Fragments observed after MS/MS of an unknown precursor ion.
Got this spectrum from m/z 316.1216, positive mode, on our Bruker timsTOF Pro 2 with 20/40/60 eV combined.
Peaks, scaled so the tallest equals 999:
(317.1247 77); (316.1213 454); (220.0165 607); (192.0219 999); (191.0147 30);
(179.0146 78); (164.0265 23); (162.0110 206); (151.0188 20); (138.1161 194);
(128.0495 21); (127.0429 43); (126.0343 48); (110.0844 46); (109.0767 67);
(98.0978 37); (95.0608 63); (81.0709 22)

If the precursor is [M+H-H2O]+, then M = 316.1216 + 17.0033 = 333.1249 Da.
Formula: C17H20ClN3O2, +1.5 ppm, RDBE 9 (one of 57 candidates at 10 ppm).
Explaining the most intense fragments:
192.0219 C10H7ClNO+, loss of C7H12N2
179.0146 C9H6ClNO+, loss of C8H13N2
162.0110 C9H5ClN+, loss of C8H14N2O
138.1161 C8H14N2+, loss of C9H5ClNO
109.0767 C6H9N2+, loss of C11H10ClNO
Conclusion: N-[1-(aminomethyl)cyclopentyl]-2-[(5-chloroquinolin-8-yl)oxy]acetamide, C17H20ClN3O2, NCC1(NC(=O)COc2ccc(Cl)c3cccnc23)CCCC1.
